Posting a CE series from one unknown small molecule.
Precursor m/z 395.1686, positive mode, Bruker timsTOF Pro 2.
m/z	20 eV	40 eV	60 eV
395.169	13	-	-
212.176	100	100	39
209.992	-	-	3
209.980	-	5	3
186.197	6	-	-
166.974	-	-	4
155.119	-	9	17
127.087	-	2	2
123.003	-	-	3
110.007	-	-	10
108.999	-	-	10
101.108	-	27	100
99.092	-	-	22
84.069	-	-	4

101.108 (C5H13N2+) becomes the base peak at high energy, while 212.176 (C11H22N3O+) holds that role at low energy.
Adduct	[M+H]+
Formula	C17H26N6OS2
Smiles	CC(C)C(CNC(=O)Nc1nnc(-c2ccsc2)s1)N1CCN(C)CC1
